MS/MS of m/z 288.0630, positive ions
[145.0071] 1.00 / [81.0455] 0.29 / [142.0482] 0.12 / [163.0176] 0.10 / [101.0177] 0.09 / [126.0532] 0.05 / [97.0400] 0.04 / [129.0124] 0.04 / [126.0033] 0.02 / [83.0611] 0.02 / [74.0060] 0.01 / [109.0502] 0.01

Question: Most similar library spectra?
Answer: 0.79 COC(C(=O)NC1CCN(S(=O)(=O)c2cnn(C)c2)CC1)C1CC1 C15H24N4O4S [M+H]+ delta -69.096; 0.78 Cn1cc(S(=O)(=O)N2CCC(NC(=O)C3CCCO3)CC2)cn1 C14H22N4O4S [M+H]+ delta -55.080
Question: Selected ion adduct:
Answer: [M+H]+
Question: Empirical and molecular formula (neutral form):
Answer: C8H12F3N3O3S
Question: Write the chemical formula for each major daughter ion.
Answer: 145.0071 C4H5N2O2S+, 142.0482 C4H7F3NO+, 126.0532 C4H7F3N+
Question: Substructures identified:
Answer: alcohol, sulfonamide, imidazole, trifluoromethyl
Question: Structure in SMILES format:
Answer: CN(CC(O)C(F)(F)F)S(=O)(=O)c1cn(C)cn1
Question: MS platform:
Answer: Bruker timsTOF Pro 2
Question: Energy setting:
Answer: 40 eV
Question: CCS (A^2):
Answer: 152.0
